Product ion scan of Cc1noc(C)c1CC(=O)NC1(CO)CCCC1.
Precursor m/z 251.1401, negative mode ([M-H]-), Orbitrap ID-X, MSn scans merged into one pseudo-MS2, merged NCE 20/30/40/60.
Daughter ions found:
{"mz": [41.998,69.034,97.029,112.040,150.092,192.102,210.112,251.138], "h": [41,36,54,100,28,85,72,71], "ion": ["CNO-","C4H5O-","C5H5O2-","C5H6NO2-","","C11H14NO2-","C11H16NO3-","C13H19N2O3-"]}
